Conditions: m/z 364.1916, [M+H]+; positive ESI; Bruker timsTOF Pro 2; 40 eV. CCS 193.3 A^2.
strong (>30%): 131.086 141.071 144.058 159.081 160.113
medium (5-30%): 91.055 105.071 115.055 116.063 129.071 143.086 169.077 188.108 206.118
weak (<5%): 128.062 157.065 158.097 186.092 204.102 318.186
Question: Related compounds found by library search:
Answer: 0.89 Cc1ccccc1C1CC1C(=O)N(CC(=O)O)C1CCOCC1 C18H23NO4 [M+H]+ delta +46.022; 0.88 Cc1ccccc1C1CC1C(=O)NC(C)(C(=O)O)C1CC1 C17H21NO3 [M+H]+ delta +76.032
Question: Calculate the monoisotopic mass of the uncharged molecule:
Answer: 363.1834
Question: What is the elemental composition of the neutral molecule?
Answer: C23H25NO3
Question: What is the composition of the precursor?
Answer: C23H26NO3+
Question: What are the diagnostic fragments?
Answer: 91.055 = benzyl/tropylium
Question: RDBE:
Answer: 12
Question: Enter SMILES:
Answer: Cc1ccccc1C1CC1C(=O)N1CCC(C(=O)O)(c2ccccc2)CC1
